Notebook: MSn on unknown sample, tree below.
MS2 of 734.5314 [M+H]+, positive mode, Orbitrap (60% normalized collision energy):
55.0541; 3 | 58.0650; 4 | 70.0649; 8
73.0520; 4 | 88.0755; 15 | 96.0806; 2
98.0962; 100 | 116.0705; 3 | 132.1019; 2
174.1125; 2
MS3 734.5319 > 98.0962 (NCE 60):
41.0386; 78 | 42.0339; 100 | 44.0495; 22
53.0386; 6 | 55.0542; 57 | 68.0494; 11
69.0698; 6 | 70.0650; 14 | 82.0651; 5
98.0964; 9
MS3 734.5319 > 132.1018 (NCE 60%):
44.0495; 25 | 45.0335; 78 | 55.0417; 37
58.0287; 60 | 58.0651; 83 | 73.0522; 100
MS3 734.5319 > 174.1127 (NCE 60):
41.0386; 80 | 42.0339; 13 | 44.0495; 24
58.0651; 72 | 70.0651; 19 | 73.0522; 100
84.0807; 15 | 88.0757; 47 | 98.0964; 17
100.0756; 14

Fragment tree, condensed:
C41H72N3O8+ -(C35H60N2O8)-> C6H12N+
C41H72N3O8+ -(C35H58N2O6)-> C6H14NO2+
C41H72N3O8+ -(C33H56N2O5)-> C8H16NO3+
1. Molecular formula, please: C41H71N3O8
2. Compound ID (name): Tildipirosin
3. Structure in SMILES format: N(C)(C)C1C(O)C(C)OC(OC2C(CCN3CCCCC3)CC(C)C(=O)C=CC(C)=CC(CN3CCCCC3)C(CC)OC(=O)CC(O)C2C)C1O
